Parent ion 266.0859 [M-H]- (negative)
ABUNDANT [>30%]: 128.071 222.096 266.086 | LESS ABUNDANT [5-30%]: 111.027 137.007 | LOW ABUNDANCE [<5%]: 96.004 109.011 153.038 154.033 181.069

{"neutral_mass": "267.0929", "candidate_formulas": "C13H17NO3S (+1.0 ppm), C10H15F2NO5 (+5.0 ppm), C5H13F4N5O3 (-8.5 ppm); 18 CHNOPSFCl formulas within 10 ppm", "formula": "C13H17NO3S", "groups": "carboxylic acid; amide; thiophene", "smiles": "CC(NC(=O)CCc1ccsc1)(C(=O)O)C1CC1", "instrument": "Bruker timsTOF Pro 2", "collision_energy": "20 eV", "ccs": "234.8"}
